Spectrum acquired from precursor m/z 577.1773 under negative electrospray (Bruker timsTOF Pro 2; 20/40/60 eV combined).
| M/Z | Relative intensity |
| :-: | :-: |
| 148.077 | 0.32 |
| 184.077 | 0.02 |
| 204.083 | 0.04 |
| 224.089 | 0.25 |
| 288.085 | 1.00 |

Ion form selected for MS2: [2M-H]-. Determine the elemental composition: C13H14F3NO3. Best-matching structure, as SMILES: Cc1ccc(C)c(C(=O)NC(CC(=O)O)C(F)(F)F)c1.
